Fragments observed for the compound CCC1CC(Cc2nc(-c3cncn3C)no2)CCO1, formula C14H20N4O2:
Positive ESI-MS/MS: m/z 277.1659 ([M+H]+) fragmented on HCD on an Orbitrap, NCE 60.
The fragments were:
67.029 : 137 C3H3N2+
69.045 : 33 C3H5N2+
94.040 : 144
108.056 : 456
123.067 : 154 C5H7N4+
124.051 : 1000
164.069 : 98
277.166 : 50 C14H21N4O2+
